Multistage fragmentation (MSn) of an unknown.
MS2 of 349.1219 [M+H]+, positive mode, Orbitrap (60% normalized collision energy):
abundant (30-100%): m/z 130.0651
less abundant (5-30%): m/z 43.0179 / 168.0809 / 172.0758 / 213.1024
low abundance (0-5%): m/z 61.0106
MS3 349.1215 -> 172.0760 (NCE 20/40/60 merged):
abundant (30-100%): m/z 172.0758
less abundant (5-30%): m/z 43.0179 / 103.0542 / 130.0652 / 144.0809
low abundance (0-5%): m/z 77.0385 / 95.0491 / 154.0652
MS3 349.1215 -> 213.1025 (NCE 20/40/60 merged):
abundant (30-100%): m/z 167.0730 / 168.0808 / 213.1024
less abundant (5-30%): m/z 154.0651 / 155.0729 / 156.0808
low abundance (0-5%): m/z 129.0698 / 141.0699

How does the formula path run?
C17H21N2O4S+ -(C6H11NO3S)-> C11H10NO+
C17H21N2O4S+ -(C4H8O3S)-> C13H13N2O+
Formula:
C17H20N2O4S
Likely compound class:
Carboxylic acids and derivatives / Amino acids, peptides, and analogues
Output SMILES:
CSCCC(NC(=O)Cn1cc(C(C)=O)c2ccccc21)C(=O)O
Compound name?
EiM08-11071
